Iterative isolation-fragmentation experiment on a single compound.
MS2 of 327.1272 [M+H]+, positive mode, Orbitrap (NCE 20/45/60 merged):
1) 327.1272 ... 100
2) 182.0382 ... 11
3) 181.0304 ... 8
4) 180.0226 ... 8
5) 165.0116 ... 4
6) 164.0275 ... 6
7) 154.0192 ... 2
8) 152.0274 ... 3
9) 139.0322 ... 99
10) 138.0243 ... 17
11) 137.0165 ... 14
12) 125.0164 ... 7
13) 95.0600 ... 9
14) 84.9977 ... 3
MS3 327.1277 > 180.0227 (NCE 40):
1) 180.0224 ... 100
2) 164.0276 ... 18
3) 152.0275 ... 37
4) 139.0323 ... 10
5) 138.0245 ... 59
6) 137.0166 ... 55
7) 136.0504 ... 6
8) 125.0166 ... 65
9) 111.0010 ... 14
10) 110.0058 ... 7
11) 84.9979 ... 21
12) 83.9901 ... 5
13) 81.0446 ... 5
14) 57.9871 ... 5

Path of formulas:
C17H19N4OS+ -(C10H13N)-> C7H6N3OS+
Best-fit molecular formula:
C17H18N4OS
Which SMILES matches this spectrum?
Cc1nc2sccn2c1C(=O)NN=Cc1ccc(C(C)C)cc1
